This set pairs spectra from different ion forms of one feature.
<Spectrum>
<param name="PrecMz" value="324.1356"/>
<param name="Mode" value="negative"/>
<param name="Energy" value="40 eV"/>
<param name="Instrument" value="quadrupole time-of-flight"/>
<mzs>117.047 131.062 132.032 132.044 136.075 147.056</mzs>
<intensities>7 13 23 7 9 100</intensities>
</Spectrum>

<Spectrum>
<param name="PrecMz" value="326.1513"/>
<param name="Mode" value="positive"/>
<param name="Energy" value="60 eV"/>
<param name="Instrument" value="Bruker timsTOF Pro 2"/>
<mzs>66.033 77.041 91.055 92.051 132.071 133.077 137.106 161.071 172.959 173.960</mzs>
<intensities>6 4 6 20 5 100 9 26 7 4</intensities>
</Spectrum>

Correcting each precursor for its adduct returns 325.1429 from 324.1356 as [M-H]-, 325.1440 from 326.1513 as [M+H]+.
Predicted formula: C18H19N3O3
Major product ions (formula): from the [M+H]+ precursor, 161.071 C9H9N2O+; 133.077 C8H9N2+; 132.071 C8H8N2+; 92.051 C6H6N+; 91.055 C7H7+
Deduced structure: c1cccc2c1n(C)c(=O)n2CC(=O)Nc1ccc(CCO)cc1
So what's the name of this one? N-[4-(2-hydroxyethyl)phenyl]-2-(3-methyl-2-oxo-2,3-dihydro-1H-1,3-benzodiazol-1-yl)acetamide
